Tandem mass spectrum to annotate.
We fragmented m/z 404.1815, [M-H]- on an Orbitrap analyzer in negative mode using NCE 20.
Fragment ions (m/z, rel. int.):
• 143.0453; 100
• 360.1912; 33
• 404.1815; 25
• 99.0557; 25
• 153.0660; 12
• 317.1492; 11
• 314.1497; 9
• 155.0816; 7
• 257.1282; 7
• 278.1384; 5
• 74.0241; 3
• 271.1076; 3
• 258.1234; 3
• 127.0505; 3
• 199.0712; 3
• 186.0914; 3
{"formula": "C20H27N3O6", "smiles": "CCOC(=O)C(CCc1ccccc1)NC(C)C(=O)N1C(=O)N(C)CC1C(=O)O", "name": "imidapril"}
